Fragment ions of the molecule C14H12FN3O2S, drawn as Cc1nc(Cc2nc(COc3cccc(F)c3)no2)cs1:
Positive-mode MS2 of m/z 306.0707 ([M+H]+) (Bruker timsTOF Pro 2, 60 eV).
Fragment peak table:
70.996 / 174, 74.016 / 120, 75.024 / 250, 77.039 / 123, 83.030 / 70 C5H4F+, 95.030 / 1000 C6H4F+, 97.045 / 76 C6H6F+, 98.040 / 119, 102.034 / 64, 112.023 / 279, 122.041 / 146, 150.036 / 78
CCS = 163.8
